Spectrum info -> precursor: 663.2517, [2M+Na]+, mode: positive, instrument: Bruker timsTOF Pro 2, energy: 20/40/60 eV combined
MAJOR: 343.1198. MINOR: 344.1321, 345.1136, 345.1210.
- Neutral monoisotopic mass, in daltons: 320.1307
- Elemental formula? C15H20N4O2S
- Fragment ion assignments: 343.1198 C15H20N4NaO2S+
